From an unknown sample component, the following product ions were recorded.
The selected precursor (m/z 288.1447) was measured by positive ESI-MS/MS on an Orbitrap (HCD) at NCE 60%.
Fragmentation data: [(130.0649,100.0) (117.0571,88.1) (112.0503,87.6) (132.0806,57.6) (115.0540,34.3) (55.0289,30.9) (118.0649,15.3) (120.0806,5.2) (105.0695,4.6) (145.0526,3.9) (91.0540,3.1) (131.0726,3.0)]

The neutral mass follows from [M+H]+ as 288.1447 - 1.0073 = 287.1374 Da.
10 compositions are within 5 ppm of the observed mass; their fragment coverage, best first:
C14H17N5O2 -2.8 ppm, 99%
C9H18ClN9 +0.2 ppm, 49%
C9H17F4N5O +1.7 ppm, 28%
Discriminating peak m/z 112.0503: C14H17N5O2 explains as C4H6N3O+; C9H18ClN9 has no candidate.
Of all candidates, C14H17N5O2 explains the product ions best (-2.8 ppm, RDBE 9).
The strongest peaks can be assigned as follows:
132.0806 C9H10N+, loss of C5H8N4O2
130.0649 C9H8N+, loss of C5H10N4O2
117.0571 C8H7N+, loss of C6H11N4O2
115.0540 C9H7+, loss of C5H11N5O2
112.0503 C4H6N3O+, loss of C10H12N2O
So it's Cn1cnn(CC(=O)N2CCCC2c2cccnc2)c1=O, which fits C14H17N5O2.
